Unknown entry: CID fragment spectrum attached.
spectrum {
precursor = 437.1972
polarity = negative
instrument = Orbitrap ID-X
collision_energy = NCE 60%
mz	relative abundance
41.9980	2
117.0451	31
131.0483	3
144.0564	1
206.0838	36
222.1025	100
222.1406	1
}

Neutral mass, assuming [M-H]-: 437.1972 + 1.0073 = 438.2045 Da.
Formula: C27H26N4O2, -2.5 ppm, RDBE 17 (one of 75 candidates at 5 ppm).
What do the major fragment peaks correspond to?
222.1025 C14H12N3-, loss of C13H13NO2
206.0838 C14H10N2-, loss of C13H15N2O2
117.0451 C7H5N2-, loss of C20H20N2O2
Final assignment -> N-[1H-benzimidazol-2-yl(phenyl)methyl]-2-[1-(2-methoxyethyl)-1H-indol-3-yl]acetamide, C27H26N4O2, COCCn1cc(CC(=O)NC(c2ccccc2)c2nc3ccccc3[nH]2)c2ccccc21
